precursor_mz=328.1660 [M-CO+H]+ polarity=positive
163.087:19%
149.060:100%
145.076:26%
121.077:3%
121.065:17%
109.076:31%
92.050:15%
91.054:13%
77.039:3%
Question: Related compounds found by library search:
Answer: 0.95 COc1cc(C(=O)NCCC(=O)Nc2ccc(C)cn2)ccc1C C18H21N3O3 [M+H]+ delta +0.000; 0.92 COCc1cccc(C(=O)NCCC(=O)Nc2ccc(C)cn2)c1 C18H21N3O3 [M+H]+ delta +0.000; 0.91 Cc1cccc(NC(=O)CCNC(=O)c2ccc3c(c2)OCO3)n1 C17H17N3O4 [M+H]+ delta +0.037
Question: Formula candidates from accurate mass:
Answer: C19H21N3O4 (+1.2 ppm), C9H22ClF4N7O (+7.3 ppm), C12H26N3O7P (+7.9 ppm), C16H31Cl2NOS (+9.3 ppm); 60 CHNOPSFCl formulas within 10 ppm
Question: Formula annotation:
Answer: C19H21N3O4
Question: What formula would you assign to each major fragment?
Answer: 163.087 C9H11N2O+; 149.060 C9H9O2+; 145.076 C9H9N2+
Question: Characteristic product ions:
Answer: 77.039 = phenyl
Question: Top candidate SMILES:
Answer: C#CC(NC(=O)Cc1nnc(-c2ccccc2OC)o1)C1CCOCC1
Question: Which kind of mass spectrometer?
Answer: Bruker timsTOF Pro 2
Question: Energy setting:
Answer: 40 eV
Question: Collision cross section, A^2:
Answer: 184.4
